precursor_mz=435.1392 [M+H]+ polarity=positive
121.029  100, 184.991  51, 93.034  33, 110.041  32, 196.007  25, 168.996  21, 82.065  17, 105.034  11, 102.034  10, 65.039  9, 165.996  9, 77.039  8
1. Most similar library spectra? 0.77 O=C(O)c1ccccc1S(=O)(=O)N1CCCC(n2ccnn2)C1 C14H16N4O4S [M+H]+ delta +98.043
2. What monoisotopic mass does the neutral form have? 434.1312
3. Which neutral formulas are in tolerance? C21H23FN2O5S (+1.7 ppm), C19H25F3N2O2S2 (+2.2 ppm), C21H24ClFN4OS (-5.6 ppm); 254 CHNOPSFCl formulas within 10 ppm
4. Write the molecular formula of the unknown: C21H23FN2O5S
5. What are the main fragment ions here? 121.029 C7H5O2+, 110.041 C6H5FN+, 93.034 C6H5O+
6. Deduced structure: CCOC(=O)c1ccccc1S(=O)(=O)N1CCC(C(=O)Nc2ccc(F)cc2)CC1
7. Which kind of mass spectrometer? Bruker timsTOF Pro 2
8. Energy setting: 60 eV
9. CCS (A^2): 205.4
